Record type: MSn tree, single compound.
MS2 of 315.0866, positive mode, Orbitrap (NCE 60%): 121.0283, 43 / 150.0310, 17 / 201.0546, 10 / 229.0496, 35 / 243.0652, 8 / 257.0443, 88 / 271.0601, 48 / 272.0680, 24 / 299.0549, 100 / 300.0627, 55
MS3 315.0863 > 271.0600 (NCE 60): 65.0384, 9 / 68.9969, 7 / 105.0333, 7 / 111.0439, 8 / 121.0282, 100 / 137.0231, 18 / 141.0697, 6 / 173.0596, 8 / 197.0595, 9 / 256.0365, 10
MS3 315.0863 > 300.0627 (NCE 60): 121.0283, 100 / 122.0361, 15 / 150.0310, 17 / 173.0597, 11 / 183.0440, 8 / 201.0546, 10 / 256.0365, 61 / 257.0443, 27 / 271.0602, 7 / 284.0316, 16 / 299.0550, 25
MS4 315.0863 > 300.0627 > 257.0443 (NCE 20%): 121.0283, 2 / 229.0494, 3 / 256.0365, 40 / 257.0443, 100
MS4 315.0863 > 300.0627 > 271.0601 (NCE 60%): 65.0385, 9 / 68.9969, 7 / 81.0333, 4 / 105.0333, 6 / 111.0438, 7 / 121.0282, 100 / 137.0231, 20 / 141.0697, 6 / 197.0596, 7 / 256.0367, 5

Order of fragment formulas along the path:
C17H15O6+ -(C2H4O)-> C15H11O5+
C17H15O6+ -(CH3)-> C16H12O6+ -(C2H3O)-> C14H9O5+
C17H15O6+ -(CH3)-> C16H12O6+ -(CHO)-> C15H11O5+
{"adduct": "[M+H]+", "formula": "C17H14O6", "np_class": "Shikimates and Phenylpropanoids; Flavonoids", "smiles": "COc1cc(O)c2c(=O)c(OC)c(-c3ccc(O)cc3)oc2c1", "name": "Kumatakenin"}
